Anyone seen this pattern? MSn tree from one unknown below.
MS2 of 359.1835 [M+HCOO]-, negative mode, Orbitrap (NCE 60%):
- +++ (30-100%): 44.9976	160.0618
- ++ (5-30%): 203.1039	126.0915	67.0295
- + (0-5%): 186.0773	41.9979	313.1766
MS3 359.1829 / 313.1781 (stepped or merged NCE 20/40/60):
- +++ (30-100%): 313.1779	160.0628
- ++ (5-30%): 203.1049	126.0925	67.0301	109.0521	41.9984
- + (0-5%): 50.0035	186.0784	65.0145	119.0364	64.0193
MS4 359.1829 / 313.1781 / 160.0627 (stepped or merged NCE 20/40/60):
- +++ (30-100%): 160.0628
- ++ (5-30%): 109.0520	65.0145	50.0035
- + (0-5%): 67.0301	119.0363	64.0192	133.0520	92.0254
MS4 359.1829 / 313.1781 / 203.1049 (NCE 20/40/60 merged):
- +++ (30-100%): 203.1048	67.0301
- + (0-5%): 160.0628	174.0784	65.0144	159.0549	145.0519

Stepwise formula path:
C17H23N6O3-, minus CH2O2 gives C16H21N6O-, minus C9H15NO gives C7H6N5-
C17H23N6O3-, minus CH2O2 gives C16H21N6O-, minus C7H10O gives C9H11N6-
Formula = C16H22N6O
Smiles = O=C(NCCNc1ccc(-n2cccn2)nn1)C1CCCCC1
